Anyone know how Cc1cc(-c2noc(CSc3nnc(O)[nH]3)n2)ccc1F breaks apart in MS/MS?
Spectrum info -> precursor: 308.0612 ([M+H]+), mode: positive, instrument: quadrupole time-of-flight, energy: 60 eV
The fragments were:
mz,intensity
112.0221,89
111.9968,50
109.0457,100
100.9814,59
86.0357,39
84.9860,74
83.0297,25
70.9959,14
